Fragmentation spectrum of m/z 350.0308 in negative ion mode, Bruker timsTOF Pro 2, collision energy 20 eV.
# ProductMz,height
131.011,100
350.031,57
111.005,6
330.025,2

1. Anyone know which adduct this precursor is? [M-H]-
2. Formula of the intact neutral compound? C16H9ClF3N3O
3. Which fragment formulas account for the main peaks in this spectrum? 131.011 C6H2F3-, 111.005 C6HF2-
4. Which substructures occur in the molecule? amide; benzene ring; pyrazole; aryl fluoride; aryl chloride
5. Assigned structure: O=C(Nc1ccnn1-c1ccc(Cl)cc1)c1c(F)cc(F)cc1F
